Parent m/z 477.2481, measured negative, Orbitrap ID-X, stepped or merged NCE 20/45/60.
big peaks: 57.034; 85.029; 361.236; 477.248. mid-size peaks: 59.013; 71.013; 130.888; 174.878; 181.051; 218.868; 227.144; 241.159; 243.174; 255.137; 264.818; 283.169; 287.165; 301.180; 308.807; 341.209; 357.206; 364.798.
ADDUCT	[M-H]-
PRECURSOR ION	C26H37O8-
FORMULA	C26H38O8
SMILES	C=C1CC2C(C)(CCC(=O)O)C(C(C)(C)O)CCC2(C)C2C(=O)OC(C)(C(=O)OC)C(=O)C12C
